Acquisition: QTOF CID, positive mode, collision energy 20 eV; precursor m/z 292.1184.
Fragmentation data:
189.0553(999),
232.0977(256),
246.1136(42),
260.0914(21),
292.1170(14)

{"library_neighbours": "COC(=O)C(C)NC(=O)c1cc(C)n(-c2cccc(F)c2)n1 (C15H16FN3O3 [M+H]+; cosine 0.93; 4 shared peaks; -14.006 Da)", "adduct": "[M+H]+", "neutral_mass": "291.1107", "candidate_formulas": "C6H19F2N7S2 (-0.1 ppm), C15H17NO5 (+1.5 ppm), C9H18N5O4P (+5.1 ppm), C13H16F3NO3 (+9.9 ppm); 26 CHNOPSFCl formulas within 10 ppm", "formula": "C15H17NO5", "precursor_ion": "C15H18NO5+", "fragments": "246.1136 C14H16NO3+, 232.0977 C13H14NO3+, 189.0553 C11H9O3+", "neutral_losses": "CH2O2 (formic acid (or H2O + CO)) to 246.1136", "groups": "ester; amide; methoxy; benzene ring; furan", "smiles": "COC(=O)C(C)NC(=O)c1oc2c(OC)cccc2c1C"}
